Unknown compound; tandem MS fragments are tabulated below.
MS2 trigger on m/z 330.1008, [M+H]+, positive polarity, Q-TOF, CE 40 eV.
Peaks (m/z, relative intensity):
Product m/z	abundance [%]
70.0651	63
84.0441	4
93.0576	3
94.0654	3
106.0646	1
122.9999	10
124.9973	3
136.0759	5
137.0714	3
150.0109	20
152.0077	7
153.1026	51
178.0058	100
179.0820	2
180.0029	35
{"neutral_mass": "329.0931", "precursor_ion": "C17H17ClN3O2+", "fragments": "178.0058 C9H5ClNO+; 153.1026 C8H13N2O+; 150.0109 C8H5ClN+; 136.0759 C8H10NO+; 70.0651 C4H8N+", "diagnostic_ions": "70.0651 = pyrrolinium (proline/pyrrolidine immonium)", "formula": "C17H16ClN3O2", "rdbe": "11", "groups": "amide, benzene ring, indole, pyrrolidine, aryl chloride", "smiles": "Cc1cc(C2CCCN2C(=O)c2cc3cc(Cl)ccc3[nH]2)no1"}
